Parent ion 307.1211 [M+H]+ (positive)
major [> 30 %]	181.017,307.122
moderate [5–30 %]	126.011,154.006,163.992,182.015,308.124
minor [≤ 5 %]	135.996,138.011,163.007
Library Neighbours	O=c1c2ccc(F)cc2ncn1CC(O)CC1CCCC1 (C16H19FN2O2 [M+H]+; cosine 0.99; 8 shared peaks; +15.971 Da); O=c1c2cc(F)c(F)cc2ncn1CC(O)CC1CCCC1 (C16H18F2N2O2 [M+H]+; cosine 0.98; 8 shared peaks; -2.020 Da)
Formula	C16H19ClN2O2
Fragments	181.017 C8H6ClN2O+, 163.992 C8H3ClNO+, 163.007 C8H4ClN2+
Smiles	c1(=O)c2ccc(Cl)cc2ncn1CC1(O)CCC(C)CC1
Name	7-chloro-3-[(1-hydroxy-4-methylcyclohexyl)methyl]-3,4-dihydroquinazolin-4-one
Instrument	Bruker timsTOF Pro 2
Collision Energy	20/40/60 eV combined
Ccs	171.9
